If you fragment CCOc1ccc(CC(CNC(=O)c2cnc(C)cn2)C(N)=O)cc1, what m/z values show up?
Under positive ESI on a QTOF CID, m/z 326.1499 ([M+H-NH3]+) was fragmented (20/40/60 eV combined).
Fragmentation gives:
66.0342	2	C4H4N+
77.0391	11	C6H5+
79.0546	9	C6H7+
93.0450	21	C5H5N2+
103.0550	5	C8H7+
105.0703	25	C8H9+
107.0496	79	C7H7O+
115.0550	3	C9H7+
121.0404	14	C6H5N2O+
133.0651	33	C9H9O+
135.0809	45	C9H11O+
138.0669	22	C6H8N3O+
150.0668	7	C7H8N3O+
161.0602	10	C10H9O2+
161.0963	4	C11H13O+
189.0915	100	C12H13O2+
